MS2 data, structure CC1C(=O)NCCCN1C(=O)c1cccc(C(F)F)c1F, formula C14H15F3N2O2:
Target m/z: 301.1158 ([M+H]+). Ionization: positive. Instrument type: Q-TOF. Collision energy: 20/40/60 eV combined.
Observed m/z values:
173.0220	100	C8H4F3O+
230.0798	35	C11H11F3NO+
145.0264	22	C7H4F3+
273.1219	21	C13H16F3N2O+
281.1105	5	C14H15F2N2O2+
301.1173	4	C14H16F3N2O2+
